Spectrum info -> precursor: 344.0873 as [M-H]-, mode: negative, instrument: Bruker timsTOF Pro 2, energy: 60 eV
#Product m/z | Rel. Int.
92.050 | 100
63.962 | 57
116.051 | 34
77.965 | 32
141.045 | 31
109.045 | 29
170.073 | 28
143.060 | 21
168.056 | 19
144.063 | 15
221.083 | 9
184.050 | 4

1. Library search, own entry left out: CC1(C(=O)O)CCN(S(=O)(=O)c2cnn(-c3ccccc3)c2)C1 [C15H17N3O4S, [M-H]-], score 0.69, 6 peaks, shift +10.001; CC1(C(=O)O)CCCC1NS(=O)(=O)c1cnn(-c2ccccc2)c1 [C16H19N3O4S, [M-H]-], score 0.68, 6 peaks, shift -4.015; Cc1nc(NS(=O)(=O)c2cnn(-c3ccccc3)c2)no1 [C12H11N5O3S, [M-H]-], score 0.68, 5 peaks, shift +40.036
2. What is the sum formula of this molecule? C17H16FN3O2S
3. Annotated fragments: 170.073 C10H8N3-, 143.060 C9H7N2-, 141.045 C9H5N2-, 77.965 NO2S-, 63.962 O2S-
4. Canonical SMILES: O=S(=O)(Cc1ccccc1F)NCc1ccccc1-n1ccnc1
